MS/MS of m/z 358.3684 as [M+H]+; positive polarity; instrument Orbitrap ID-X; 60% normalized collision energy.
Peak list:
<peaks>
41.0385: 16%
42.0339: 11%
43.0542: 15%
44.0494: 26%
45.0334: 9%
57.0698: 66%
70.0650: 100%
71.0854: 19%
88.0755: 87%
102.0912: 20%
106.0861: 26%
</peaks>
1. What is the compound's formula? C22H47NO2
2. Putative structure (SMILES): CCCCCCCCCCCCCCCCCCN(CCO)CCO
3. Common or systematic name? Stearyldiethanolamine
